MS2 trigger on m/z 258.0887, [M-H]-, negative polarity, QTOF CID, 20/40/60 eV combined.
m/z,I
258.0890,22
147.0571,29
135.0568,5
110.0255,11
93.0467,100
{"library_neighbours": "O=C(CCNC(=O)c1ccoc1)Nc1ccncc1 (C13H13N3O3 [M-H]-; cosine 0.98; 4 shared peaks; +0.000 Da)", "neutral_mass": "259.0957", "formula": "C13H13N3O3", "precursor_ion": "C13H12N3O3-", "smiles": "O=C(CCNC(=O)c1ccoc1)Nc1cccnc1"}
